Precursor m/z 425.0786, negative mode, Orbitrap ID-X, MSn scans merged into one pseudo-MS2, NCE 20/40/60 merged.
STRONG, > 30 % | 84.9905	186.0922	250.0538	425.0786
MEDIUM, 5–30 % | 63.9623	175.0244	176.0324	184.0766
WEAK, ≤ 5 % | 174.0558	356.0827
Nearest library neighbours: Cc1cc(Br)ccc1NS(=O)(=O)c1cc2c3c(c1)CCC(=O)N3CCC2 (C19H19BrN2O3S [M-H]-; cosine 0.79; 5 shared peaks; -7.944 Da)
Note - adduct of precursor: [M-H]-
Elemental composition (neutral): C19H17F3N2O4S
Any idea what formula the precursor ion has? C19H16F3N2O4S-
Top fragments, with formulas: 250.0538 C12H12NO3S-, 186.0922 C12H12NO-, 184.0766 C12H10NO-, 176.0324 C7H5F3NO-, 84.9905 CF3O-
Connectivity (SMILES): O=C1CCc2cc(S(=O)(=O)Nc3ccc(OC(F)(F)F)cc3)cc3c2N1CCC3
